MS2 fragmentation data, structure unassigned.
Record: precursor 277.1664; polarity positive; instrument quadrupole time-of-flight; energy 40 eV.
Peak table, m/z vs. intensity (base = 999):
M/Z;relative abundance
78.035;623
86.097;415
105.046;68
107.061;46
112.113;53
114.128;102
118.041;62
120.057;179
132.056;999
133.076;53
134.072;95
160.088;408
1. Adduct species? [M+H]+
2. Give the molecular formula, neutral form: C14H20N4O2
3. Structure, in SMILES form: CCN(CC)CCCn1c(-c2cccnc2)noc1=O
4. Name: 4-[3-(diethylamino)propyl]-3-(pyridin-3-yl)-4,5-dihydro-1,2,4-oxadiazol-5-one
